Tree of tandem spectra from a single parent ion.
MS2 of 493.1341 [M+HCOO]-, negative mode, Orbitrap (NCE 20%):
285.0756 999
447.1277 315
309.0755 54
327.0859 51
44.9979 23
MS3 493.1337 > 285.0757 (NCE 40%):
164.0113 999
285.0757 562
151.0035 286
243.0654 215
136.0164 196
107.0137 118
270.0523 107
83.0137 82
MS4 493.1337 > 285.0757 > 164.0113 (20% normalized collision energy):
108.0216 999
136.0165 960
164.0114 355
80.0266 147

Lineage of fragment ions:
C23H25O12- -(C7H12O7)-> C16H13O5- -(C8H9O)-> C8H4O4-
- Elemental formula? C22H24O10
- SMILES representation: COc1ccc(C2CC(=O)c3c(O)cc(OC4OC(CO)C(O)C(O)C4O)cc3O2)cc1
- Name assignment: Isosakuranin
